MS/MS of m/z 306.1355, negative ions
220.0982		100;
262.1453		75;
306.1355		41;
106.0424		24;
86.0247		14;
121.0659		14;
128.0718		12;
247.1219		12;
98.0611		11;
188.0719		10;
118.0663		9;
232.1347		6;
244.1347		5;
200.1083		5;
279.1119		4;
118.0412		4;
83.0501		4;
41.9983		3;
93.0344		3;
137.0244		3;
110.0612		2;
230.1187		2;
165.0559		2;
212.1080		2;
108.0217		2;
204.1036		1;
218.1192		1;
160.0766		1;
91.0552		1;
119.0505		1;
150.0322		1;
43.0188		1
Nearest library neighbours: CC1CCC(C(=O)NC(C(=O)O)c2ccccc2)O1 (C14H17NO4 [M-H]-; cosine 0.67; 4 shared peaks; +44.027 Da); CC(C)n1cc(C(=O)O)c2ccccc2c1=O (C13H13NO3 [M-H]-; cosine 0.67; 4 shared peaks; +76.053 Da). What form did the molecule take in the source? [M-H]-. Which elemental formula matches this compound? C16H21NO5. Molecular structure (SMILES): COc1cc(C(=O)O)ccc1CCNC(=O)C1(C)CCCO1. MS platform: Orbitrap ID-X. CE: NCE 30.
